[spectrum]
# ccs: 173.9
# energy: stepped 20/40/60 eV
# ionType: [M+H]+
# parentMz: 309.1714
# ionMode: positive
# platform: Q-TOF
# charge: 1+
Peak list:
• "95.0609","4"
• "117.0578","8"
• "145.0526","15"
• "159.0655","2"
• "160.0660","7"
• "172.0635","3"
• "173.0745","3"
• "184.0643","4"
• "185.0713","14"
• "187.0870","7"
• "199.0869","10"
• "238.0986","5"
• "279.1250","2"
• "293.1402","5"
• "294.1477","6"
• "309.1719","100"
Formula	C18H20N4O
Smiles	COc1cccc2c(N3CCC(c4ccn[nH]4)CC3)ccnc12
